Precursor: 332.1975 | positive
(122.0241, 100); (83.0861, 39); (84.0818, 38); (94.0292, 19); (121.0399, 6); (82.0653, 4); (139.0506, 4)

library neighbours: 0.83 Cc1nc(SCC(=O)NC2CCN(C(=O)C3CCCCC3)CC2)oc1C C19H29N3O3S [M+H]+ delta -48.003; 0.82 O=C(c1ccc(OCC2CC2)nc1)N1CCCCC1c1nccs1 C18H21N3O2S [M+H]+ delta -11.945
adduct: [M+H]+
formula: C18H25N3O3
fragments: 139.0506 C6H7N2O2+; 122.0241 C6H4NO2+; 121.0399 C6H5N2O+; 94.0292 C5H4NO+; 84.0818 C5H10N+; 83.0861 C6H11+; 82.0653 C5H8N+
diagnostic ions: 84.0818 = tetrahydropyridinium (piperidine type)
groups: amide; pyridine; piperidine
smiles: C1CCCCC1C(=O)N1CCC(NC(=O)c2cccnc2O)CC1
instrument: Bruker timsTOF Pro 2
collision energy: 60 eV
ccs: 182.4
